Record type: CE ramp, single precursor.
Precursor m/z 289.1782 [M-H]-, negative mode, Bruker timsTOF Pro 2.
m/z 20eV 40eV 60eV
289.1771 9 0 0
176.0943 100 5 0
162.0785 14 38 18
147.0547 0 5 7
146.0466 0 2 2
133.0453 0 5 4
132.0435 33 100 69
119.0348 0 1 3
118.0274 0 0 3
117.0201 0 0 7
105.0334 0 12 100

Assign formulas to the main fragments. 176.0943 C8H10N5-; 162.0785 C7H8N5-. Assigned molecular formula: C14H22N6O. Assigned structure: CN(C)c1ncnc2c1ncn2CC(=O)NCC(C)(C)C.
